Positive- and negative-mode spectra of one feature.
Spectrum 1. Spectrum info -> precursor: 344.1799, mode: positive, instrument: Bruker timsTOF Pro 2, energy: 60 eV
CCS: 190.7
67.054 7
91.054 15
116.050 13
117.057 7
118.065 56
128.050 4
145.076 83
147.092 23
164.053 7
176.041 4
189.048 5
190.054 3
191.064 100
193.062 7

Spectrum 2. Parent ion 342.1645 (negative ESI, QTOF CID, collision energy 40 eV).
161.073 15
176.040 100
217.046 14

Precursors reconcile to 343.1726 from 344.1799 as [M+H]+; 343.1718 from 342.1645 as [M-H]-.
Q: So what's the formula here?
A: C19H25N3OS
Q: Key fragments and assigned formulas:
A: from the [M+H]+ precursor, 191.064 C10H11N2S+, 147.092 C9H11N2+, 145.076 C9H9N2+, 118.065 C8H8N+, 91.054 C7H7+
Q: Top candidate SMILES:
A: c1(C)nc(SCC(=O)NCCC2=CCCCC2)c(C#N)c(C)c1C
